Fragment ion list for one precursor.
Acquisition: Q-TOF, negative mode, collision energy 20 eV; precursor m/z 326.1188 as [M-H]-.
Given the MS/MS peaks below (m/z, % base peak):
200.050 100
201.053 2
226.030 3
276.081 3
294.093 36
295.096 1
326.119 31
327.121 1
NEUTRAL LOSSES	CH4O (methanol) to 294.093
FORMULA	C14H21N3O4S
SMILES	CNc1ccc(S(N)(=O)=O)cc1NC(=O)CC1(OC)CCC1
